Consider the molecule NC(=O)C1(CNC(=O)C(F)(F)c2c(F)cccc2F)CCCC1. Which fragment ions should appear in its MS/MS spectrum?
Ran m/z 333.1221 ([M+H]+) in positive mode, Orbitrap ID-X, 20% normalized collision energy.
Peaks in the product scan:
81.0700 <119> 186.0366 <28> 208.0386 <71> 220.0387 <52> 288.1014 <1000> 316.0963 <318>
